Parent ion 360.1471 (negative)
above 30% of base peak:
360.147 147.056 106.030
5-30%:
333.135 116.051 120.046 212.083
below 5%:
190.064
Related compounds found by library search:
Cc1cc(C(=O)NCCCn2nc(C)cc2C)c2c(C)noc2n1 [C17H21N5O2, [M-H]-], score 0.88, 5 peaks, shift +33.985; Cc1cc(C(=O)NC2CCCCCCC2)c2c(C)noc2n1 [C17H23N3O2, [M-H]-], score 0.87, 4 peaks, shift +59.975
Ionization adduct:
[M-H]-
Candidate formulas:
C14H25Cl2N7 (-1.3 ppm), C20H19N5O2 (+1.4 ppm), C18H24N3O3P (-3.2 ppm), C15H27F4NS2 (+6.3 ppm); 66 CHNOPSFCl formulas within 10 ppm
Elemental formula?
C20H19N5O2
Annotated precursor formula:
C20H18N5O2-
Peak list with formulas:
212.083 C12H10N3O-; 190.064 C9H8N3O2-; 147.056 C8H7N2O-
Total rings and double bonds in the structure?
14
Notes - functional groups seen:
amide, benzene ring, pyridine, pyrazole
Output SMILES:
Cc1cc(C(=O)NCCc2ccn(-c3ccccc3)n2)c2c(C)noc2n1
Which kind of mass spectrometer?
Bruker timsTOF Pro 2
CE:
20 eV
CCS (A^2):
196.4
